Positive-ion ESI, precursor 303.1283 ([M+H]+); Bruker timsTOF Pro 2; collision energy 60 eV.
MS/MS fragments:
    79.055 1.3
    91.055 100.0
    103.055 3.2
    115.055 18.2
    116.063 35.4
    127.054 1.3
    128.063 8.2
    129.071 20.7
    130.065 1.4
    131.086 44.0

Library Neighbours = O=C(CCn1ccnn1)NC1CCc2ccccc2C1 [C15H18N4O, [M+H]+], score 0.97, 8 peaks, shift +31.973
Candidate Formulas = C16H24Cl2O (+2.0 ppm), C15H18N4OS (+3.0 ppm), C7H17ClF2N8O (+9.4 ppm); 39 CHNOPSFCl formulas within 10 ppm
Formula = C15H18N4OS
Precursor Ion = C15H19N4OS+
Fragments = 131.086 C10H11+, 116.063 C9H8+, 91.055 C7H7+
Smiles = CC(NC(=O)N1Cc2ccccc2CC1C)c1csnn1
